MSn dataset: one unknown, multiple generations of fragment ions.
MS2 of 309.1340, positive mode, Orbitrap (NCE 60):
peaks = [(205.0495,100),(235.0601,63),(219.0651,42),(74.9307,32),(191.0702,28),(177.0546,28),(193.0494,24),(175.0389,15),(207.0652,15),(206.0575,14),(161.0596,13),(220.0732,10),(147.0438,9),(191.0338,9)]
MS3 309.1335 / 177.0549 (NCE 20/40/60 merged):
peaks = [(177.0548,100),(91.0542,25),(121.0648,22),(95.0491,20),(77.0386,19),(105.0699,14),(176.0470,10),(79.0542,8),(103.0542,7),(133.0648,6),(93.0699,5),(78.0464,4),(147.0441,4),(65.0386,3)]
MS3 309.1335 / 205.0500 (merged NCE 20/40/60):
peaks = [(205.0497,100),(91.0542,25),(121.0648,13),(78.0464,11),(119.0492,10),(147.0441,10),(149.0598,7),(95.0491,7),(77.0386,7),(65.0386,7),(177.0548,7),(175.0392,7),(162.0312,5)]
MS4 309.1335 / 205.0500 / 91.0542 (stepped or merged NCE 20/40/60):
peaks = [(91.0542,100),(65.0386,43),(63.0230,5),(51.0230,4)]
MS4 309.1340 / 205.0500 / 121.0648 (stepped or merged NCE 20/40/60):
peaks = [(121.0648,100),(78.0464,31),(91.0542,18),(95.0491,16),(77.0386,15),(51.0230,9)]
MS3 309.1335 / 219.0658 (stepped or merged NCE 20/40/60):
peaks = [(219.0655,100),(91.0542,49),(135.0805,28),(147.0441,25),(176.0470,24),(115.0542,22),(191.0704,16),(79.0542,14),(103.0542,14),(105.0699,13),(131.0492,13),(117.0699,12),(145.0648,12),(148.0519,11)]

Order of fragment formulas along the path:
C16H21O6+, minus C6H12O3 gives C10H9O3+
C16H21O6+, minus C5H12O2 gives C11H9O4+
C16H21O6+, minus C4H10O2 gives C12H11O4+
{"adduct": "[M+H]+", "formula": "C16H20O6", "smiles": "COc1cc2oc(=O)ccc2c(OC)c1CC(O)C(C)(C)O", "name": "Ent-toddalolactone", "reported_from": "Toddalia asiatica"}
